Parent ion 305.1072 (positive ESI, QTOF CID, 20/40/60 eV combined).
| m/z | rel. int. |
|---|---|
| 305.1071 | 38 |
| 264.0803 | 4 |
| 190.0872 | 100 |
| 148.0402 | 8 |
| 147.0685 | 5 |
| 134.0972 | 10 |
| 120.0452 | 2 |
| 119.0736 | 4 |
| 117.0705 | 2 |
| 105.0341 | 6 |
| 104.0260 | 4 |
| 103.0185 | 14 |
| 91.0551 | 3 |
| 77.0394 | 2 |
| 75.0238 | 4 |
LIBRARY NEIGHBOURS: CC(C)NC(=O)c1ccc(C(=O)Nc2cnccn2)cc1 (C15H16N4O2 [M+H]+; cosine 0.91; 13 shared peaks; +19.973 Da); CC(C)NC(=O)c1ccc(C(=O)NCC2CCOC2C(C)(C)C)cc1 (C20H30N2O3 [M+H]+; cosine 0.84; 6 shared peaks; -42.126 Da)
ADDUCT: [M+H]+
CANDIDATE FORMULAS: C14H22ClO3P (+1.4 ppm), C8H22Cl2N6S (-1.5 ppm), C14H16N4O2S (+1.7 ppm), C8H21ClN4O4S (+8.9 ppm); 51 CHNOPSFCl formulas within 10 ppm
FORMULA: C14H16N4O2S
FRAGMENTS: 190.0872 C11H12NO2+; 148.0402 C8H6NO2+; 134.0972 C9H12N+; 119.0736 C8H9N+; 105.0341 C7H5O+; 103.0185 C7H3O+; 75.0238 C6H3+
DIAGNOSTIC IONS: 105.0341 = benzoyl; 77.0394 = phenyl
GROUPS: amide; benzene ring
SMILES: Cc1nsc(NC(=O)c2ccc(C(=O)NC(C)C)cc2)n1
